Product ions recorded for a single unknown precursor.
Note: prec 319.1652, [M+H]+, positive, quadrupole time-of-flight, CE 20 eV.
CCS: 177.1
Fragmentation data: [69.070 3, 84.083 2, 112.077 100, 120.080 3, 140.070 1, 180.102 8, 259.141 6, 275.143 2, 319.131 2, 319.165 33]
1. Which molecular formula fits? C17H22N2O4
2. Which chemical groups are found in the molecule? ester; amide; lactam; methoxy; benzene ring
3. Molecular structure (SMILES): COC(=O)C(C)c1ccc(NC(=O)C2CCCCC(=O)N2)cc1
